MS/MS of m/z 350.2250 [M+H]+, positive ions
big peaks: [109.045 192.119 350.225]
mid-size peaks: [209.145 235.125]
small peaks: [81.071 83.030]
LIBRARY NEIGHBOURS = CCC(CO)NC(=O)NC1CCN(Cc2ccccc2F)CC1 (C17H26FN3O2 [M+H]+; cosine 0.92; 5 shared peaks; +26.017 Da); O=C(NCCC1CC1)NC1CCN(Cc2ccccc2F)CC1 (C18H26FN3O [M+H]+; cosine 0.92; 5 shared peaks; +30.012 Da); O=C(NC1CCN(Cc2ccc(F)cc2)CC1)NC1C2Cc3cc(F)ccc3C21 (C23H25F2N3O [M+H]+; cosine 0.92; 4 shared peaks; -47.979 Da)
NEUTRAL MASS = 349.2166
CANDIDATE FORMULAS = C12H28FN9S (+1.4 ppm), C19H31N3OS (-3.0 ppm), C19H28FN3O2 (+3.3 ppm); 21 CHNOPSFCl formulas within 10 ppm
FORMULA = C19H28FN3O2
FRAGMENTS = 235.125 C13H16FN2O+, 192.119 C12H15FN+, 109.045 C7H6F+
DIAGNOSTIC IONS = 109.045 = fluorobenzyl
GROUPS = alcohol; tertiary amine; urea; benzene ring; piperidine; aryl fluoride
SMILES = O=C(NC1CCC(O)CC1)NC1CCN(Cc2ccccc2F)CC1
INSTRUMENT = Bruker timsTOF Pro 2
COLLISION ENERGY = stepped 20/40/60 eV
CCS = 187.5
